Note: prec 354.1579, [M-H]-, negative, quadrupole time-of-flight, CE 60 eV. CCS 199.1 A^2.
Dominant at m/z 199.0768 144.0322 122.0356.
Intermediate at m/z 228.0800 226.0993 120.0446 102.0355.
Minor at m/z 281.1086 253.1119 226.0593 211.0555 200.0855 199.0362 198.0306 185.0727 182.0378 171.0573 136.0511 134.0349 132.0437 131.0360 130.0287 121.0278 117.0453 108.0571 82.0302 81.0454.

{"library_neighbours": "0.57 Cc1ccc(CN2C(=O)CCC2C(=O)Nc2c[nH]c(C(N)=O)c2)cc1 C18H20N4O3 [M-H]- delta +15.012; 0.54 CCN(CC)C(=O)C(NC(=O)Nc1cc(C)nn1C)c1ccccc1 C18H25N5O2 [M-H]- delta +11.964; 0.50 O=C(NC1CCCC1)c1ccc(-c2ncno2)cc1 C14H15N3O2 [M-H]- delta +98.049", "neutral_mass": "355.1644", "candidate_formulas": "C18H21N5O3 (+2.1 ppm), C15H25ClF3N3O (+3.8 ppm), C14H27ClFN3O4 (-6.3 ppm), C15H25N5O3S (-7.4 ppm); 45 CHNOPSFCl formulas within 10 ppm", "formula": "C18H21N5O3", "precursor_ion": "C18H20N5O3-", "fragments": "226.0993 C13H12N3O-, 122.0356 C5H4N3O-, 120.0446 C7H6NO-, 108.0571 C5H6N3-, 102.0355 C7H4N-, 81.0454 C4H5N2-", "smiles": "CNC(=O)Cn1nc(NC(=O)c2cccc(C(=O)NC3CC3)c2)cc1C"}
